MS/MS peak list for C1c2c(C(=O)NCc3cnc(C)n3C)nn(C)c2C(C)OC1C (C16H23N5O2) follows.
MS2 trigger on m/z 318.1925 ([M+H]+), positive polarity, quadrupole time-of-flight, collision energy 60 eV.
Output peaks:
109.076 <1.000> 149.071 <0.393> 152.082 <0.212> 97.076 <0.186> 95.060 <0.074> 124.087 <0.069> 193.097 <0.054> 68.049 <0.032> 94.052 <0.029> 80.049 <0.028> 93.045 <0.027> 82.065 <0.025> 123.092 <0.021>
